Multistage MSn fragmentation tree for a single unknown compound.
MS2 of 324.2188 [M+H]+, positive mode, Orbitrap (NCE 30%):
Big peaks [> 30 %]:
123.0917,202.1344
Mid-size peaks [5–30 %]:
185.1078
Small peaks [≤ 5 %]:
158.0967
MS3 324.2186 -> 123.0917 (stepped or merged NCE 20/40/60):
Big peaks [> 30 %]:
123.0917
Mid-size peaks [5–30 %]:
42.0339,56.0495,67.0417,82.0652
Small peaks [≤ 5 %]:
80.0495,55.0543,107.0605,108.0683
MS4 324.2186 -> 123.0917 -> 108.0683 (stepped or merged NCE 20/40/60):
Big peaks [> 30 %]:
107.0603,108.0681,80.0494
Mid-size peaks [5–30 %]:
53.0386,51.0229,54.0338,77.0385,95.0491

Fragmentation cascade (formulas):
C19H26N5+ -(C12H15N3)-> C7H11N2+ -(CH3)-> C6H8N2+
Formula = C19H25N5
Smiles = Cc1ccc(C)c(-n2ncc(NC(C)c3cc(C)n(C)n3)c2C)c1
